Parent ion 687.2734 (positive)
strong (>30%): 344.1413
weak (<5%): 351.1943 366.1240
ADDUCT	[2M+H]+
FORMULA	C18H18FN3O3
INSTRUMENT	Bruker timsTOF Pro 2
COLLISION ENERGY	20 eV
CCS	245.6
